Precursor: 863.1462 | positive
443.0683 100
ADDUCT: [2M+Na]+
FORMULA: C22H16N2O5S
PRECURSOR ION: C44H32N4NaO10S2+
RDBE: 16
INSTRUMENT: Bruker timsTOF Pro 2
COLLISION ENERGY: stepped 20/40/60 eV
CCS: 281.4
